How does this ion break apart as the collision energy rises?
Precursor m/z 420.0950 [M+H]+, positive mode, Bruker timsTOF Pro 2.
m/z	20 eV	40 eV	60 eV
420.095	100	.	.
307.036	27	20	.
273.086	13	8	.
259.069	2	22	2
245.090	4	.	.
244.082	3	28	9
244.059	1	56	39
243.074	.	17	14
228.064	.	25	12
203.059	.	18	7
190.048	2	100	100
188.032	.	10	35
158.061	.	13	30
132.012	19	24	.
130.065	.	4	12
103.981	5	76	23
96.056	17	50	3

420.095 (C15H17F3N5O4S+) dominates at low energy and 190.048 (C8H7F3NO+) at high energy.
Q: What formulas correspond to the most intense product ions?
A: 307.036 C11H10F3N2O3S+, 259.069 C11H10F3N2O2+, 243.074 C11H10F3N2O+, 228.064 C11H9F3NO+, 190.048 C8H7F3NO+, 188.032 C8H5F3NO+, 130.065 C9H8N+, 103.981 C2H2NO2S+
Q: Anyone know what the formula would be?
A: C15H16F3N5O4S
Q: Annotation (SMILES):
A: C1CC(NS(=O)(=O)c2cnnn2CC)C(=O)N1c1cccc(OC(F)(F)F)c1
